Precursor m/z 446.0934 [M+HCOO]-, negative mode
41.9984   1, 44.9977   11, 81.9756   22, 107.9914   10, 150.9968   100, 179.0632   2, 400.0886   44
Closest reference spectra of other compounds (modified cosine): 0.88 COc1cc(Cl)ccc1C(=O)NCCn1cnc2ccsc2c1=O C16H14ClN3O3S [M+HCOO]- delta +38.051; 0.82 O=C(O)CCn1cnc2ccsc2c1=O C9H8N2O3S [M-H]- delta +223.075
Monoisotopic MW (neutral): 401.0965
Which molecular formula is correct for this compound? C20H20ClN3O2S
Which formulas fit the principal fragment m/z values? 400.0886 C20H19ClN3O2S-; 150.9968 C6H3N2OS-
Give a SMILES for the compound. O=C(NCCn1cnc2ccsc2c1=O)C1(c2ccc(Cl)cc2)CCCC1
Instrument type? Orbitrap ID-X, MSn scans merged into one pseudo-MS2
Collision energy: stepped or merged NCE 15/20/40/60
